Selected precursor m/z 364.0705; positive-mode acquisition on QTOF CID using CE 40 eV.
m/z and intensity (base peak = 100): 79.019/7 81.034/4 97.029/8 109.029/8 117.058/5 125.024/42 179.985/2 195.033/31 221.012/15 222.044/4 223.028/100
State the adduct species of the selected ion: [M+H]+. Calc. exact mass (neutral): 363.0622. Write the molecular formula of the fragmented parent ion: C16H15ClN3O5+. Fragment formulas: 223.028 C10H8ClN2O2+, 195.033 C9H8ClN2O+, 125.024 C6H5O3+. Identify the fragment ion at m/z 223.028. C10H8ClN2O2+. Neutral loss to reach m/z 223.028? C6H7NO3. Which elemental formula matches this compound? C16H14ClN3O5. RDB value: 11. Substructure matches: carboxylic acid; amide; urea; benzene ring; furan; aryl chloride. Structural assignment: O=C(O)c1ccc(CNC(=O)c2cc(N3CCNC3=O)ccc2Cl)o1.
